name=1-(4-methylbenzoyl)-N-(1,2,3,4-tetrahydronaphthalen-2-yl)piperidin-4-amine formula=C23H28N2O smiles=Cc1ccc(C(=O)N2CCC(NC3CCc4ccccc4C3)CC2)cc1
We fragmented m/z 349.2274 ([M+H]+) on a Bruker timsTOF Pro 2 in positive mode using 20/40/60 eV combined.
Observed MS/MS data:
<mz_values>349.228 219.149 202.123 131.086 129.070 119.049 116.062 91.054</mz_values>
<intensity_values>64 6 12 26 3 100 3 50</intensity_values>
